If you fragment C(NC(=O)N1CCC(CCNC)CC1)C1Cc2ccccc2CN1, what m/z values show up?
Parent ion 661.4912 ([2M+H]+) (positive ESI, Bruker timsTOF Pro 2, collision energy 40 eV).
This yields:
abundant (above 30% of base peak): 331.2501 [C19H31N4O+] | less abundant (5-30%): 143.1550 [C8H19N2+] 189.1005 [C11H13N2O+] | low abundance (below 5%): 112.1122 [C7H14N+]
CCS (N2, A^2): 268.9
